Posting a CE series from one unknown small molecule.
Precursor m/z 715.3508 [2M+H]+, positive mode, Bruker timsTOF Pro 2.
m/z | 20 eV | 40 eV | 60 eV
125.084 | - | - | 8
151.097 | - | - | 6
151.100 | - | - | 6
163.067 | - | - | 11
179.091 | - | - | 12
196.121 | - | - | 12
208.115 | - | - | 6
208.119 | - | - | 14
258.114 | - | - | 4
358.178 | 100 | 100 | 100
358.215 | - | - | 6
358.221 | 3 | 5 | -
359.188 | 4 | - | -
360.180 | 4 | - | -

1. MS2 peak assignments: 358.178 C17H21FN7O+, 208.119 C9H14N5O+
2. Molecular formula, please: C17H20FN7O
3. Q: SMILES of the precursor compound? Cc1nnc2n1CC(C(=O)NCCc1nc3cc(F)ccc3[nH]1)N(C)C2
